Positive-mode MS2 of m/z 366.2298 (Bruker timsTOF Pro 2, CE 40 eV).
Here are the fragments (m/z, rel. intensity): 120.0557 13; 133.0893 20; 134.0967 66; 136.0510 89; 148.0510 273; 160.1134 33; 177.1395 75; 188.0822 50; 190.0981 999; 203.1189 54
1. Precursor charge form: [M+H]+
2. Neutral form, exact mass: 365.2216
3. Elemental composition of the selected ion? C21H28N5O+
4. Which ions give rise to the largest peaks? 190.0981 C10H12N3O+; 177.1395 C11H17N2+; 148.0510 C7H6N3O+; 136.0510 C6H6N3O+; 134.0967 C9H12N+
5. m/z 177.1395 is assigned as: C11H17N2+
6. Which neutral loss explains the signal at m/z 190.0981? C11H16N2
7. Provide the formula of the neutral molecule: C21H27N5O
8. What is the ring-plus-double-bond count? 11
9. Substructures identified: tertiary amine; aniline nitrogen; urea; benzene ring; pyridine; piperazine; pyrrolidine
10. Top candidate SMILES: N1(C)CCN(C(=O)Nc2cccnc2N2CCCC2)C(c2ccccc2)C1
